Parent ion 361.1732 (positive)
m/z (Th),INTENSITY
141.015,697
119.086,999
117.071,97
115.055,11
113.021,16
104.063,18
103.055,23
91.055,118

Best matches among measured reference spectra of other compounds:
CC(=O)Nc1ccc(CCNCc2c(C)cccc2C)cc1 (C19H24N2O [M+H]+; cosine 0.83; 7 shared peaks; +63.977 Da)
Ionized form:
[M+H]+
Top-ranked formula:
C20H22F2N2O2
What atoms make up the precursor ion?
C20H23F2N2O2+
Q: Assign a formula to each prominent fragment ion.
141.015 C7H3F2O+
Deduced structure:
Cc1ccccc1C(C)NC(=O)CCCNC(=O)c1ccc(F)cc1F
Instrument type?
Bruker timsTOF Pro 2
CE:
40 eV
CCS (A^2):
190.3
